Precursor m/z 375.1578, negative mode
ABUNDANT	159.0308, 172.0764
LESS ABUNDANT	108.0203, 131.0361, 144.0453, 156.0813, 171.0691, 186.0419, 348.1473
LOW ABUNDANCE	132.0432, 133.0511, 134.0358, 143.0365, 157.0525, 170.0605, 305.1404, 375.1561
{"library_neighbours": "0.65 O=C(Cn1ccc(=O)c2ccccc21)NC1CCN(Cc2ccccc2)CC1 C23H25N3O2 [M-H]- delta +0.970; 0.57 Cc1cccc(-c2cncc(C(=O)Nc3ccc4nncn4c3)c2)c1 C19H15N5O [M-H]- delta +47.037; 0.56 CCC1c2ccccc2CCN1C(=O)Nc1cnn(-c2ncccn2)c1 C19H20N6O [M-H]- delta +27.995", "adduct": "[M-H]-", "candidate_formulas": "C20H20N6O2 (+0.8 ppm), C12H24N8O4S (+2.5 ppm), C25H25FS (-2.7 ppm), C16H28ClF3O4 (+6.0 ppm); 96 CHNOPSFCl formulas within 10 ppm", "formula": "C20H20N6O2", "smiles": "COc1ccc2c(c1)C1(CC1)CN(C(=O)Nc1cnn(-c3ncccn3)c1)C2", "instrument": "Bruker timsTOF Pro 2", "collision_energy": "40 eV", "ccs": "203.3"}
